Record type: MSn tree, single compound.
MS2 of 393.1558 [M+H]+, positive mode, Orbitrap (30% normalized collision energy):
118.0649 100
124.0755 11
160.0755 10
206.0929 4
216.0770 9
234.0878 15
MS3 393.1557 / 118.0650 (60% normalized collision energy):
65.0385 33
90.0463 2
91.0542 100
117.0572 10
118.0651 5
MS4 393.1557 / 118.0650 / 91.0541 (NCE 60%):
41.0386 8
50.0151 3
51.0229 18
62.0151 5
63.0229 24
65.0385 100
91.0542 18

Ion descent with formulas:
C21H21N4O4+, minus C13H13N3O4 gives C8H8N+, minus CHN gives C7H7+
formula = C21H20N4O4
smiles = COc1ccccc1NC(=O)Cc1noc(C2Cc3ccccc3N2C(C)=O)n1
